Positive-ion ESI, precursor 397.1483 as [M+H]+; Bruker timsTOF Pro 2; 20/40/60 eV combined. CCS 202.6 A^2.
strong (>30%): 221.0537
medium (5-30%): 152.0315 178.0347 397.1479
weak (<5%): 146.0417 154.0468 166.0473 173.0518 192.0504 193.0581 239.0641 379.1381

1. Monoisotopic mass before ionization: 396.1398
2. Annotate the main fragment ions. 221.0537 C11H7F2N2O+; 178.0347 C9H4F2N2+
3. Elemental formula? C21H18F2N4O2
4. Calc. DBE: 14
5. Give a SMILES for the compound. Cc1cc(C(=O)Nc2ccc3c(c2)C(=O)N(C)CC3)nn1-c1ccc(F)cc1F
